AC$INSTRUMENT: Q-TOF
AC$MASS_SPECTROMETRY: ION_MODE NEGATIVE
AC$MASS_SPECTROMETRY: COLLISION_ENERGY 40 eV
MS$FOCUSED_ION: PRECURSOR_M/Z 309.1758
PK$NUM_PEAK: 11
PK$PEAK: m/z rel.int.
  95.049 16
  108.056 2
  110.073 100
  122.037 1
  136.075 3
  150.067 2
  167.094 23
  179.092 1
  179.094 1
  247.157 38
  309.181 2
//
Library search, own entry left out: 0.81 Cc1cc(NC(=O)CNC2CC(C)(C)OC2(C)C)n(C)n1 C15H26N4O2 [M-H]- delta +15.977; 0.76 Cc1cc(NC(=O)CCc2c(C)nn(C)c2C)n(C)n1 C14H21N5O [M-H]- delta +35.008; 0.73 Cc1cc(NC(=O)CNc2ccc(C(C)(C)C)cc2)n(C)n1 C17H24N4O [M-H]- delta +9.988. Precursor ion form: [M-H]-. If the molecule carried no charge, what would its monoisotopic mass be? 310.1827. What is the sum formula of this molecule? C15H26N4OS. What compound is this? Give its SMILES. CCSC1CCCCC1NCC(=O)Nc1cc(C)nn1C.
